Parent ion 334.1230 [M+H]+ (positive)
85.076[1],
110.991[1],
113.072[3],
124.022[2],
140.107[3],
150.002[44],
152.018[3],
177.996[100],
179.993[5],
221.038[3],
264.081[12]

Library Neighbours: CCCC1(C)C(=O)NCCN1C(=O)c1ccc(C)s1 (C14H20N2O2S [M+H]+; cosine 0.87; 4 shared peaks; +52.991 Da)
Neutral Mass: 333.1147
Candidate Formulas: C16H19N3O3S (+3.0 ppm), C13H15N7O4 (-8.5 ppm), C10H24NO9P (-9.4 ppm); 68 CHNOPSFCl formulas within 10 ppm
Formula: C16H19N3O3S
Fragments: 264.081 C12H14N3O2S+; 177.996 C8H4NO2S+; 150.002 C7H4NOS+
Rdbe: 9
Name: 1-{4-[2-(furan-2-yl)-1,3-thiazole-5-carbonyl]piperazin-1-yl}-2-methylpropan-1-one
Smiles: CC(C)C(=O)N1CCN(C(=O)c2cnc(-c3ccco3)s2)CC1
Instrument: Bruker timsTOF Pro 2
Collision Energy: 40 eV
Ccs: 177.1
